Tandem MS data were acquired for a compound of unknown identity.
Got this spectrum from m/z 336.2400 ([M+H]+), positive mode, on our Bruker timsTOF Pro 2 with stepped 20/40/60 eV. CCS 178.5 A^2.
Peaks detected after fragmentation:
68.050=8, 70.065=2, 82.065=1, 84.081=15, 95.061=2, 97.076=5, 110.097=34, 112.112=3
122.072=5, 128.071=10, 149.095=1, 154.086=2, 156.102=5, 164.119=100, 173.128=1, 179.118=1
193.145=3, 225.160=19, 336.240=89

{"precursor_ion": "C17H30N5O2+", "diagnostic_ions": "84.081 = tetrahydropyridinium (piperidine type)", "formula": "C17H29N5O2", "groups": "secondary amine; carbamate; piperidine", "smiles": "CCOC(=O)N1CCC(NC2CCCn3nc(C(C)C)nc32)CC1"}
